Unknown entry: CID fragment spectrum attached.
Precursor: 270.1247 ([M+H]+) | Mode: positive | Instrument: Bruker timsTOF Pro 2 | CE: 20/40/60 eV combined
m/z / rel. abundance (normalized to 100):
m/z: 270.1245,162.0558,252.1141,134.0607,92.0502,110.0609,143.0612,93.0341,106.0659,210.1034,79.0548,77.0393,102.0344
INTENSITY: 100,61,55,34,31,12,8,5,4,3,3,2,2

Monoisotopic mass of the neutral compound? 269.1164
Note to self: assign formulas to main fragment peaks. 252.1141 C15H14N3O+, 162.0558 C9H8NO2+, 134.0607 C8H8NO+
Annotate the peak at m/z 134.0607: C8H8NO+
Marker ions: 77.0393 = phenyl
Assigned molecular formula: C15H15N3O2
Anyone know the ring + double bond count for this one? 10
Q: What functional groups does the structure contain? amide, benzene ring, pyridine
Name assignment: 3-acetamido-N-(6-methylpyridin-2-yl)benzamide
Any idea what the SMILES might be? CC(=O)Nc1cccc(C(=O)Nc2cccc(C)n2)c1
